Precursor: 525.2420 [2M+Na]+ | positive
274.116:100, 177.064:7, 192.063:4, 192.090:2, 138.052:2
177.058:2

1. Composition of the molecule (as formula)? C12H17N3O3
2. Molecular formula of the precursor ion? C24H34N6NaO6+
3. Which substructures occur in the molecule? carboxylic acid; amide; pyrrolidine; pyrazole
4. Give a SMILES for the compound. Cc1cnn(CCC(=O)N2CCCC2C(=O)O)c1
5. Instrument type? Bruker timsTOF Pro 2
6. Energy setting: stepped 20/40/60 eV
7. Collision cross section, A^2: 216.5
